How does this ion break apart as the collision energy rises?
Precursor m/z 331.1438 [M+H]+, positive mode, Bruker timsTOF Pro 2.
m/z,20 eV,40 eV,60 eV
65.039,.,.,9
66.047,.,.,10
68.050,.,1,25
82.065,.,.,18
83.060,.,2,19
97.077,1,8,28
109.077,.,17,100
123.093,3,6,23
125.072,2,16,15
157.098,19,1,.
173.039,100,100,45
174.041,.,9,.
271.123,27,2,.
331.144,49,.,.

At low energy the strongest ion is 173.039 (C6H9N2O2S+), but at high energy 109.077 (C6H9N2+) outgrows it.
Write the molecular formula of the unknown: C13H22N4O4S. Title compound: 2-methoxy-1-{4-[(1,3,5-trimethyl-1H-pyrazol-4-yl)sulfonyl]piperazin-1-yl}ethan-1-one. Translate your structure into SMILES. COCC(=O)N1CCN(S(=O)(=O)c2c(C)nn(C)c2C)CC1.
